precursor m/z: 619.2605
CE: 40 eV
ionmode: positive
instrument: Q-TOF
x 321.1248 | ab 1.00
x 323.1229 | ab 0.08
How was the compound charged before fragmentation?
[2M+Na]+
Monoisotopic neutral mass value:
298.1351
Candidate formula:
C14H22N2O3S
